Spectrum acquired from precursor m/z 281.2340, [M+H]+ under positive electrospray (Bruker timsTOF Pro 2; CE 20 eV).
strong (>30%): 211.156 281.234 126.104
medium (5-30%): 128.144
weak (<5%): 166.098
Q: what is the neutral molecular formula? C15H28N4O. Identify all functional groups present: amide; tertiary amine; pyrazole. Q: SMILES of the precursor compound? CCN(CC(=O)Nc1c(C)nn(C)c1C)C(C)C(C)C.
